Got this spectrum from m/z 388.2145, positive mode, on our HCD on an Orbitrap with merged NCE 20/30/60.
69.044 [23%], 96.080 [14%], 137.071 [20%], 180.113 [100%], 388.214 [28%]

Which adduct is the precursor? [M+H]+
Give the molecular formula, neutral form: C20H26FN5O2
Structure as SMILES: Cc1noc(C2CCN(CC(=O)N3CCN(c4ccccc4F)CC3)CC2)n1
